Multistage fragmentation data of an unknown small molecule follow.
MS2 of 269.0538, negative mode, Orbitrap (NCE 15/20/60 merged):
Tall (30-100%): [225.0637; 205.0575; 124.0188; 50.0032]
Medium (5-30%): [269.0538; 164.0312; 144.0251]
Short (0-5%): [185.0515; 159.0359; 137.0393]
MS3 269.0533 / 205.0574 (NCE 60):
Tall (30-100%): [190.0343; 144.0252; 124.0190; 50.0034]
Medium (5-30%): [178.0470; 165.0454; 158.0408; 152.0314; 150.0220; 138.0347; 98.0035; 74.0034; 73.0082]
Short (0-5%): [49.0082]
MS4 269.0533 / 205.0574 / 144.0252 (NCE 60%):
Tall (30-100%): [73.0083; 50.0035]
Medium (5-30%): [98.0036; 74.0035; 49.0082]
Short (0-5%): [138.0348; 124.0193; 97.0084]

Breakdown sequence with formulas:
C12H8F3N2O2-, minus CHFO2 gives C11H7F2N2-, minus C2H4FN gives C9H3FN-
1. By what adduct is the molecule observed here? [M-H]-
2. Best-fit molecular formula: C12H9F3N2O2
3. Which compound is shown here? 5-(difluoromethyl)-1-(3-fluorophenyl)-3-methyl-1H-pyrazole-4-carboxylic acid
4. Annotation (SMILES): Cc1nn(-c2cccc(F)c2)c(C(F)F)c1C(=O)O
